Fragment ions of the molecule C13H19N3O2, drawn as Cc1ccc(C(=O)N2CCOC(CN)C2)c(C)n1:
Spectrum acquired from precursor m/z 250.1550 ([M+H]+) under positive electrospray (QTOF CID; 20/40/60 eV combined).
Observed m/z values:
strong (30-100%)	106.066 [C7H8N+],134.061 [C8H8NO+],250.156 [C13H20N3O2+]
medium (5-30%)	77.039 [C6H5+],79.055
weak (0-5%)	91.042 [C6H5N+],136.076 [C8H10NO+]
